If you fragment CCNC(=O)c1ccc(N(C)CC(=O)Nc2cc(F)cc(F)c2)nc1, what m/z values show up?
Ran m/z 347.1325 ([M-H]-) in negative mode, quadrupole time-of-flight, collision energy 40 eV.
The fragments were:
[128.0320,1.00]
[149.0732,0.31]
[147.0575,0.08]
[203.0692,0.06]
CCS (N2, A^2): 197.4
